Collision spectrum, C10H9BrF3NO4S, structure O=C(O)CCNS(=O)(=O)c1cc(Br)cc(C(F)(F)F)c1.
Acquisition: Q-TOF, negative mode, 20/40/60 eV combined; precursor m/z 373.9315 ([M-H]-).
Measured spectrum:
**0-5%** 158.0225
**5-30%** 237.9486,78.9180 [Br-]
**30-100%** 373.9315 [C10H8BrF3NO4S-],301.9112 [C7H4BrF3NO2S-]
